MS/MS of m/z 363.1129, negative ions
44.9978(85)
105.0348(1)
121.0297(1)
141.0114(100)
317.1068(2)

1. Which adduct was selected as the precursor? [M+HCOO]-
2. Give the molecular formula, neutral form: C17H19ClN2O2
3. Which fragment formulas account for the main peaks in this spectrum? 141.0114 C7H6ClO-
4. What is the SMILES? C(=O)(CCCOc1ccc(Cl)cc1C)NCc1cccnc1
5. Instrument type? Orbitrap ID-X, MSn scans merged into one pseudo-MS2
6. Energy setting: stepped or merged NCE 15/20/40/60
